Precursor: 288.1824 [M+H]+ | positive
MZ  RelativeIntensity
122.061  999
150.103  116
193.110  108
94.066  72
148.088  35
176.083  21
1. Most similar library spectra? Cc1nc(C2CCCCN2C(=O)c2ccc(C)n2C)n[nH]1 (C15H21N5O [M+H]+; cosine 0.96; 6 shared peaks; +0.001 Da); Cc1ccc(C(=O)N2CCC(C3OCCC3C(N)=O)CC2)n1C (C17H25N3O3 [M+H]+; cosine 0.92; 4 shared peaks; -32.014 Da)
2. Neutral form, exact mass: 287.1746
3. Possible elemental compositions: C7H23ClFN9 (+0.8 ppm), C15H21N5O (+1.8 ppm), C12H22FN5O2 (-2.2 ppm), C15H29NS2 (+3.4 ppm), C14H25NO5 (+6.4 ppm); 10 CHNOPSFCl formulas within 10 ppm
4. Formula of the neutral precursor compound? C15H21N5O
5. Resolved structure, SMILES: Cn1ccc(C)c1C(=O)N1CCCCC1c1n[nH]c(C)n1
6. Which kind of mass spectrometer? Bruker timsTOF Pro 2
7. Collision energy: 40 eV
8. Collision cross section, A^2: 164.6
